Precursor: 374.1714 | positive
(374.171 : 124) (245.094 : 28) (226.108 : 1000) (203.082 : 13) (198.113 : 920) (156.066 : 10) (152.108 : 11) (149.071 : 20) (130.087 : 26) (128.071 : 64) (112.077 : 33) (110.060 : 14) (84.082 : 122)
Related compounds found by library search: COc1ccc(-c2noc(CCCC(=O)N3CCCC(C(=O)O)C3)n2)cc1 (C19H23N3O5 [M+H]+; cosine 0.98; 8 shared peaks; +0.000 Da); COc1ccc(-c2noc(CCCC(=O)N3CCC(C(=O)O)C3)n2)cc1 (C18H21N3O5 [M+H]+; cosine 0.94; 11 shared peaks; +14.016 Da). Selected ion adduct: [M+H]+. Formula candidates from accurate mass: C19H23N3O5 (+0.9 ppm), C14H32ClN3O2S2 (+4.5 ppm), C19H32ClNS2 (-6.3 ppm); 76 CHNOPSFCl formulas within 10 ppm. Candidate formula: C19H23N3O5. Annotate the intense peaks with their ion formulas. 198.113 C10H16NO3+; 128.071 C6H10NO2+; 112.077 C6H10NO+; 84.082 C5H10N+. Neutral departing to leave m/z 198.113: C9H8N2O2. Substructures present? carboxylic acid; amide; methoxy; benzene ring; pyrrolidine. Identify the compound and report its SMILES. COc1ccc(-c2noc(CCCC(=O)N3CCC(C)(C(=O)O)C3)n2)cc1. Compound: 1-{4-[3-(4-methoxyphenyl)-1,2,4-oxadiazol-5-yl]butanoyl}-3-methylpyrrolidine-3-carboxylic acid. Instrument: Bruker timsTOF Pro 2. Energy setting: stepped 20/40/60 eV. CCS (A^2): 191.5.
